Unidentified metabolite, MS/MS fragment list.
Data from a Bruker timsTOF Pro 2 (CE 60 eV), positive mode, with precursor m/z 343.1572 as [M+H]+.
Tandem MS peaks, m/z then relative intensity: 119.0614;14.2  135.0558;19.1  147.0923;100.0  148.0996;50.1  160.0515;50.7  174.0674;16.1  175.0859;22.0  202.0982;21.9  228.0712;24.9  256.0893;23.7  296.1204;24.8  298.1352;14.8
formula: C18H19FN4O2
smiles: c1cc(F)ccc1C(NC(=O)c1ccc(N2CCCC2)nc1)C(N)=O
